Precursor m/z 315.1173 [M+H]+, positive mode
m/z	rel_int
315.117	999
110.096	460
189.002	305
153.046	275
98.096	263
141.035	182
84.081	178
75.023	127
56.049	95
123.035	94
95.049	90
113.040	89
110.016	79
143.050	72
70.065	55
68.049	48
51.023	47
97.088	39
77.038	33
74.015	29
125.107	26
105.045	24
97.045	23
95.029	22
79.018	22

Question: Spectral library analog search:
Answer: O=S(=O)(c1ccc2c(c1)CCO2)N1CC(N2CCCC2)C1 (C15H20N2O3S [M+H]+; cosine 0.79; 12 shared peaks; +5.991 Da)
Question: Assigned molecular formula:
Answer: C14H19FN2O3S
Question: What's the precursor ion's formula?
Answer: C14H20FN2O3S+
Question: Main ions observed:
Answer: 189.002 C7H6FO3S+, 110.096 C7H12N+, 98.096 C6H12N+
Question: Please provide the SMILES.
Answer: COc1ccc(S(=O)(=O)N2CC(N3CCCC3)C2)cc1F
Question: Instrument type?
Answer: Orbitrap ID-X, MSn scans merged into one pseudo-MS2
Question: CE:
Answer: merged NCE 20/30/40/45/60
